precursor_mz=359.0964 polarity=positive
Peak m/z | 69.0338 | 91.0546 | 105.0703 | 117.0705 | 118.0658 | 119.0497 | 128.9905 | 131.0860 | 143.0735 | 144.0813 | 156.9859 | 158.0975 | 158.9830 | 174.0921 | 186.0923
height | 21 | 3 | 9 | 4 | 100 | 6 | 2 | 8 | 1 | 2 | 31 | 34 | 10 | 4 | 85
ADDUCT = [M+H]+
NEUTRAL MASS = 358.0884
CANDIDATE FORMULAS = C19H16ClFN2O2 (+1.9 ppm), C13H18ClF3N2O4 (-4.5 ppm), C16H22O5S2 (-4.9 ppm), C10H20Cl2N6O4 (-8.9 ppm), C10H17F3N6OS2 (+9.5 ppm); 124 CHNOPSFCl formulas within 10 ppm
FORMULA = C19H16ClFN2O2
FRAGMENTS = 156.9859 C7H3ClFO+; 91.0546 C7H7+
SMILES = Cc1ccc(-c2nc(CCNC(=O)c3cccc(Cl)c3F)co2)cc1
NAME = 3-chloro-2-fluoro-N-{2-[2-(4-methylphenyl)-1,3-oxazol-4-yl]ethyl}benzamide
INSTRUMENT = Bruker timsTOF Pro 2
COLLISION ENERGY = 40 eV
CCS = 183.1
